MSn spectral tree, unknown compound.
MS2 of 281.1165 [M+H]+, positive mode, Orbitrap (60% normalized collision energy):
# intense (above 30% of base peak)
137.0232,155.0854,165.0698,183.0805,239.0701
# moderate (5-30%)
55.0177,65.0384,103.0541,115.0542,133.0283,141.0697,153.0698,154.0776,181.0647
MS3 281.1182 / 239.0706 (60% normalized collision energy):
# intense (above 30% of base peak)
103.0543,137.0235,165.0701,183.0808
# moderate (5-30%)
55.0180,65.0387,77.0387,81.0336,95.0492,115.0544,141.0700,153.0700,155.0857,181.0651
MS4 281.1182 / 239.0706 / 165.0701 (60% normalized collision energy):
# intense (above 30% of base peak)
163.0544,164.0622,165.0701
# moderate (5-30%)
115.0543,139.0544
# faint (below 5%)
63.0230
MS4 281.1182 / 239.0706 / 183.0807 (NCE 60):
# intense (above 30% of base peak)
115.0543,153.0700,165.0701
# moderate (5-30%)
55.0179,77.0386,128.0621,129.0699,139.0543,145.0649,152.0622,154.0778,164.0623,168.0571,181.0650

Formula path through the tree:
C18H17O3+, minus C3H6 gives C15H11O3+, minus C2O2 gives C13H11O+
Question: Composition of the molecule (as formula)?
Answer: C18H16O3
Question: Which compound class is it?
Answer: Isoflav-2-enes
Question: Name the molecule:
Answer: ipriflavone
Question: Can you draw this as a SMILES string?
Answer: CC(C)Oc1ccc2c(=O)c(-c3ccccc3)coc2c1
